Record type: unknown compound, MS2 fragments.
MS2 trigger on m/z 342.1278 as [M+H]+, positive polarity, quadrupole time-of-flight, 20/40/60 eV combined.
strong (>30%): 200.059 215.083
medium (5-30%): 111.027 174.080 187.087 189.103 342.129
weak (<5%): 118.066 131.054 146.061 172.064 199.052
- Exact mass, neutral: 341.1198
- Top-ranked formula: C18H19N3O2S
- What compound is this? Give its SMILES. N(CCc1cccs1)C(=O)c1cn(C)nc1-c1ccccc1OC
- Name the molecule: 3-(2-methoxyphenyl)-1-methyl-N-[2-(thiophen-2-yl)ethyl]-1H-pyrazole-4-carboxamide
